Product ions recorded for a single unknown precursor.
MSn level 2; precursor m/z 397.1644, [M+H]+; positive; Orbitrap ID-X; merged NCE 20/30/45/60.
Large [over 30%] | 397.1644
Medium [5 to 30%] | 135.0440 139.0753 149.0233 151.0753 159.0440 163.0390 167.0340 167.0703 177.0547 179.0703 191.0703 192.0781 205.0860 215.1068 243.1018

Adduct [M+H]+ -> M = 397.1644 - 1.0073 = 396.1571 Da
Accurate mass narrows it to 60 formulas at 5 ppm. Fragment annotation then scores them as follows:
C21H26F2O3S +0.1 ppm, 100%
C23H24O6 -0.4 ppm, 100%
C18H25ClN4O4 +1.7 ppm, 100%
C16H24N6O4S -2.1 ppm, 100%
Result: C23H24O6 (-0.4 ppm, RDBE 12). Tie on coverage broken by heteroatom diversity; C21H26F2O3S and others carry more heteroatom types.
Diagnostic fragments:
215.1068 C14H15O2+, loss of C9H10O4
192.0781 C11H12O3+, loss of C12H13O3
191.0703 C11H11O3+, loss of C12H14O3
179.0703 C10H11O3+, loss of C13H14O3
159.0440 C10H7O2+, loss of C13H18O4
Substructure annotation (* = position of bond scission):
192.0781 *C1COc2cc(OC)c(OC)cc2C1*
191.0703 *C1COc2cc(OC)c(OC)cc2C1*
Biosynthetic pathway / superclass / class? Shikimates and Phenylpropanoids; Isoflavonoids; Rotenoids
Where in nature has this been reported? Tephrosia candida
Thus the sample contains Dihydrorotenone (C23H24O6), drawn as COc1cc2c(cc1OC)C1C(=O)c3ccc4c(c3OC1CO2)CC(C(C)C)O4.
